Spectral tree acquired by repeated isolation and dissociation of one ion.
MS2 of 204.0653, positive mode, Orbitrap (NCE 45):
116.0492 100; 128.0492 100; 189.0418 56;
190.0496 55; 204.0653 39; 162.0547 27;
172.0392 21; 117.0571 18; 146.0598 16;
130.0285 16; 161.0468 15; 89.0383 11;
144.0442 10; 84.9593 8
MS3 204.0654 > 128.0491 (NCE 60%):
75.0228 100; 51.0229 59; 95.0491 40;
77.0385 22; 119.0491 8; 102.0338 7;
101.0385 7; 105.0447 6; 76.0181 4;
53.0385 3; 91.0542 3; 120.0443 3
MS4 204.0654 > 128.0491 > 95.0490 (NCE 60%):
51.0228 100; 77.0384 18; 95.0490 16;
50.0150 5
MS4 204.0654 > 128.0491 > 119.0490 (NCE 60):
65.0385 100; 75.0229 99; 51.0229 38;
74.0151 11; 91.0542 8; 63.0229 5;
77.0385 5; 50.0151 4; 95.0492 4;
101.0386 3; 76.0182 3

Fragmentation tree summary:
C11H10NO3+ -(C2H4O3)-> C9H6N+
Q: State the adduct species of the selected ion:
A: [M+H]+
Q: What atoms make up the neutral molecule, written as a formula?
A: C11H9NO3
Q: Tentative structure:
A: COc1cc(C(=O)O)c2ccccc2n1
Q: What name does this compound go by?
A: 2-methoxyquinoline-4-carboxylic acid
